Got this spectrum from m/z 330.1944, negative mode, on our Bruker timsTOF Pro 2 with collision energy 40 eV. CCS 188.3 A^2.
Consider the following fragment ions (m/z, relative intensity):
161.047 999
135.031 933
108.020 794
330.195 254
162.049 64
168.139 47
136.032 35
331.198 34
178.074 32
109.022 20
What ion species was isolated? [M-H]-
Write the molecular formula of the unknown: C17H25N5O2
Interpreted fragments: 178.074 C7H8N5O-; 168.139 C10H18NO-; 161.047 C7H5N4O-; 135.031 C5H3N4O-
Propose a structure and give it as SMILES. CC(NC(=O)CCCC1CCCCC1)c1nnc2c(=O)[nH]ccn12
